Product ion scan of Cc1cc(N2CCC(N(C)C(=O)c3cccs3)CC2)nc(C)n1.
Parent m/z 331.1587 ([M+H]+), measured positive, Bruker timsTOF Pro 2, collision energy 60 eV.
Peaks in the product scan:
big peaks, above 30% of base peak: 110.9905 [C5H3OS+],136.0877 [C7H10N3+]. mid-size peaks, 5-30%: 107.0610 [C6H7N2+],108.0686 [C6H8N2+],190.1342 [C11H16N3+]. small peaks, below 5%: 80.0497 [C5H6N+],95.0606 [C5H7N2+],109.0762 [C6H9N2+],123.0867,124.0218 [C6H6NS+],148.0877 [C8H10N3+],150.1029 [C8H12N3+],162.1030 [C9H12N3+].
Collision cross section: 183.5
